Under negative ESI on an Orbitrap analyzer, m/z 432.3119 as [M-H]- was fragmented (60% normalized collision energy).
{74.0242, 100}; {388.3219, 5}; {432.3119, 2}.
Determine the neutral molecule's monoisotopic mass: 433.3192
Top-ranked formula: C26H43NO4
Which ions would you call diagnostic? 74.0242 = glycinate
What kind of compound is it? Lipids and lipid-like molecules > Steroids and steroid derivatives
Anyone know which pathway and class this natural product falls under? Terpenoids > Steroids
Annotated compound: Glycolithocholic acid
Can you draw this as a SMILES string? CC(CCC(=O)NCC(=O)O)C1CCC2C3CCC4CC(O)CCC4(C)C3CCC12C
